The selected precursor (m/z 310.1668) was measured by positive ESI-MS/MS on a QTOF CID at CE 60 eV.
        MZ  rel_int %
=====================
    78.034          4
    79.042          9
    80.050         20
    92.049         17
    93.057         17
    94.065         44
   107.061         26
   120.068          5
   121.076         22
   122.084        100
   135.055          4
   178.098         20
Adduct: [M+H]+
Formula: C17H19N5O
Smiles: CN(C)c1cc(C(=O)N(CCC#N)Cc2cccnc2)ccn1
